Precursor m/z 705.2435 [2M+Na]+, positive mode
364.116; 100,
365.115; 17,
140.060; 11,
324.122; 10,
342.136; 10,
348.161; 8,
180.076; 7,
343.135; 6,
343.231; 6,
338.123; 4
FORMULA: C19H19NO5
GROUPS: carboxylic acid; amide; benzene ring
SMILES: O=C(O)c1ccccc1-c1ccccc1C(=O)NCC1COCCO1
INSTRUMENT: Bruker timsTOF Pro 2
COLLISION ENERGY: stepped 20/40/60 eV
CCS: 238.5
